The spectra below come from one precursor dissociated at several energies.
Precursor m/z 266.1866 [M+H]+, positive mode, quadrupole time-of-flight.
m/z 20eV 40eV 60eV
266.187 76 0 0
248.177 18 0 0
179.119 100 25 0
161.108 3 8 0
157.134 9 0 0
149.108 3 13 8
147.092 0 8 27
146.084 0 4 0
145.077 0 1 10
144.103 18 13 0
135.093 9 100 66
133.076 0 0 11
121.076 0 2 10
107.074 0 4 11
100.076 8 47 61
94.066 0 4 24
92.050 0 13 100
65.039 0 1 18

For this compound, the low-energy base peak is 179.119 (C10H15N2O+) and the high-energy base peak is 92.050 (C6H6N+).
Fragment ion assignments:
248.177 C14H22N3O+, 179.119 C10H15N2O+, 149.108 C9H13N2+, 147.092 C9H11N2+, 145.077 C9H9N2+, 144.103 C7H14NO2+, 135.093 C8H11N2+, 133.076 C8H9N2+
Chemical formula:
C14H23N3O2
Q: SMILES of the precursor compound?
Cc1cccc(N(C)CC(O)CN2CCOCC2)n1
